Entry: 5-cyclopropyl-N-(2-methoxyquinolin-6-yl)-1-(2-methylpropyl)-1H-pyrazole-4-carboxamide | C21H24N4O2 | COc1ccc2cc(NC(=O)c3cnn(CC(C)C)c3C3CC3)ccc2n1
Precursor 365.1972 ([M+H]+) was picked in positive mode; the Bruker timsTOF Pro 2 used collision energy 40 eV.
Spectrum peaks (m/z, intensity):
- Strong (over 30%): 191.1184	365.1987	201.0669
- Medium (5 to 30%): 135.0562	163.1239	309.1358	107.0614	175.0874	176.0732	160.0642
- Weak (up to 5%): 186.0432	169.0406	335.1509
CCS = 199.6
